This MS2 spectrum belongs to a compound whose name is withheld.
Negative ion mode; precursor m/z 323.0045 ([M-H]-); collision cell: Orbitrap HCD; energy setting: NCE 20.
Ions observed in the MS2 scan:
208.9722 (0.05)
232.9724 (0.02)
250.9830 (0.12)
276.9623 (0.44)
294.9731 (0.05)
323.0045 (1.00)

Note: [M-H]- assumed; M = 323.0045 + 1.0073 = 324.0118 Da.
Allowing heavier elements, C13H13BrN2O3 fits at +2.5 ppm (RDBE 8).
Given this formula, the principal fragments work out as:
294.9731 C11H8BrN2O3-, loss of ethylene (C2H4)
276.9623 C11H6BrN2O2-, loss of ethanol (C2H6O)
250.9830 C10H8BrN2O-, loss of C3H4O2
208.9722 C8H6BrN2-, loss of C5H6O3
Substructures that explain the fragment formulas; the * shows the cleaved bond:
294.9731 *OC(=O)c1[nH]c2ccc(Br)cc2c1NC(C)=O
276.9623 *C(=O)c1[nH]c2ccc(Br)cc2c1NC(C)=O
250.9830 *c1[nH]c2ccc(Br)cc2c1NC(C)=O
208.9722 *Nc1c(*)[nH]c2ccc(Br)cc12
Here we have ethyl 3-(acetylamino)-5-bromo-1H-indole-2-carboxylate, C13H13BrN2O3, whose SMILES is CCOC(=O)c1[nH]c2ccc(Br)cc2c1NC(C)=O.
